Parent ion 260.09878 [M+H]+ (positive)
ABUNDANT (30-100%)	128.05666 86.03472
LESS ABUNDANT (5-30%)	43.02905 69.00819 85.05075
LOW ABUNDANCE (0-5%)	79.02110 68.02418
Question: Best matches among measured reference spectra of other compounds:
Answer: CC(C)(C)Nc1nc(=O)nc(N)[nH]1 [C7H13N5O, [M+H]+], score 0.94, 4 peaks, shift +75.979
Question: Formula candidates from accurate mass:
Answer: C8H13N5O5 (-0.6 ppm), C8H19ClFN3OS (-2.5 ppm), C10H20Cl2FNO (+3.5 ppm), C9H17N5S2 (-4.0 ppm); 11 CHNOPSFCl formulas within 5 ppm
Question: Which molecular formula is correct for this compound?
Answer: C8H13N5O5
Question: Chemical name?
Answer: 6-Amino-5-azacytidine
Question: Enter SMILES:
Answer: C1(n2c(N)nc(N)nc2=O)OC(CO)C(O)C1O
Question: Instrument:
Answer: Orbitrap ID-X
Question: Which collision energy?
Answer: NCE 60%
